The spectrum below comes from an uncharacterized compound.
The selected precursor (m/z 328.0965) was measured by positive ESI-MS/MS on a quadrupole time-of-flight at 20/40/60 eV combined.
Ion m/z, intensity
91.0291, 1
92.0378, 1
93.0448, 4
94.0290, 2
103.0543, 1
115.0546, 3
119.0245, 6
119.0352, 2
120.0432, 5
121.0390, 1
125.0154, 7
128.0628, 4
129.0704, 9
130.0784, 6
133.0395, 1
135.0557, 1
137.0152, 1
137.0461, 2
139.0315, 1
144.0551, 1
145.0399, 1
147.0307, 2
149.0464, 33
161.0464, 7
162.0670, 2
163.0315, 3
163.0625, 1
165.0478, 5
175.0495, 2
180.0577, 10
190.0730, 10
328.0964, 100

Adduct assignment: [M+H]+. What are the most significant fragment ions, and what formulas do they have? 190.0730 C8H8N5O+; 180.0577 C10H11ClN+; 149.0464 C6H5N4O+. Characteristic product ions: 125.0154 = chlorobenzyl. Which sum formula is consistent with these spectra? C16H14ClN5O. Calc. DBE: 12. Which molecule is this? N-[(1r,3r)-3-(4-chlorophenyl)cyclobutyl]-3H-[1,2,3]triazolo[4,5-b]pyridine-6-carboxamide. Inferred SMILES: O=C(NC1CC(c2ccc(Cl)cc2)C1)c1cnc2[nH]nnc2c1.
